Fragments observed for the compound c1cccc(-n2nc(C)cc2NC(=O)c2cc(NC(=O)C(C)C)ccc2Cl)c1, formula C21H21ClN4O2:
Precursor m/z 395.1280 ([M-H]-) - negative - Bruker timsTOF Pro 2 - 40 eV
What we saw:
strong (>30%): 160.0764 [C10H10NO-] 196.0533 [C10H11ClNO-] 198.0668 [C11H8N3O-] 288.1022 359.1524 [C21H19N4O2-] 395.1283 [C21H20ClN4O2-]
medium (5-30%): 110.0598 272.0729 273.0782 [C16H9N4O-] 301.0742 316.0995
CCS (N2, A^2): 202.8
